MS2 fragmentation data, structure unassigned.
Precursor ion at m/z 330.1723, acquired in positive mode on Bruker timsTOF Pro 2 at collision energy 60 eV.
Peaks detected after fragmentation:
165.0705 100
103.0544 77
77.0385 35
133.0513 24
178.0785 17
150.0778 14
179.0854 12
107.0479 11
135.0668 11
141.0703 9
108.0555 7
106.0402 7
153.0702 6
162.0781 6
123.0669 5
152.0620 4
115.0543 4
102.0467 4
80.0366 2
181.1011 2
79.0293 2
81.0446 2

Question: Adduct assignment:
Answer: [M+H]+
Question: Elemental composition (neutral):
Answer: C20H19N5
Question: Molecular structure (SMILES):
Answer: c1ccc(C(CNc2ncnc3c2ncn3C)c2ccccc2)cc1
